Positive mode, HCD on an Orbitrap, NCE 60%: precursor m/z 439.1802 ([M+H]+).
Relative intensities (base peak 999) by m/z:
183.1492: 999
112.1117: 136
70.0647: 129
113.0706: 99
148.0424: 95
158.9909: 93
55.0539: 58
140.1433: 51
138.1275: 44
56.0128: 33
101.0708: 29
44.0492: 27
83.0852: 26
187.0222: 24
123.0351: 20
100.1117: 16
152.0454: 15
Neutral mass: 438.1737. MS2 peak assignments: 183.1492 C10H19N2O+, 112.1117 C7H14N+, 70.0647 C4H8N+. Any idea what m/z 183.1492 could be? C10H19N2O+. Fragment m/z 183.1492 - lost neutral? C10H9FN2O3S. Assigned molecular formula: C20H27FN4O4S. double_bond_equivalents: 9. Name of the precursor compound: 3-[2-(4-FLUOROBENZENESULFONYL)ETHYL]-N-[3-(3-METHYLPIPERIDIN-1-YL)PROPYL]-1,2,4-OXADIAZOLE-5-CARBOXAMIDE. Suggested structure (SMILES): CC1CCCN(CCCNC(=O)c2nc(CCS(=O)(=O)c3ccc(F)cc3)no2)C1.
